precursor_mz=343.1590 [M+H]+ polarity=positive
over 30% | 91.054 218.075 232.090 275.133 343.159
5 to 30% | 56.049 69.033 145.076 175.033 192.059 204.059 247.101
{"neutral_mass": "342.1514", "candidate_formulas": "C10H24ClFN8S (0.0 ppm), C18H22N4OS (+0.9 ppm), C17H27ClN2OS (-4.5 ppm); 26 CHNOPSFCl formulas within 5 ppm", "formula": "C18H22N4OS", "fragments": "275.133 C14H19N4S+; 232.090 C12H14N3S+; 218.075 C11H12N3S+; 204.059 C10H10N3S+; 175.033 C9H7N2S+; 91.054 C7H7+; 69.033 C4H5O+; 56.049 C3H6N+", "diagnostic_ions": "91.054 = benzyl/tropylium", "smiles": "O=C(C1CC1)N1CCCN(c2nnc(Cc3ccccc3)s2)CC1", "instrument": "Orbitrap ID-X, MSn scans merged into one pseudo-MS2", "collision_energy": "NCE 20/30/40/45/60 merged"}
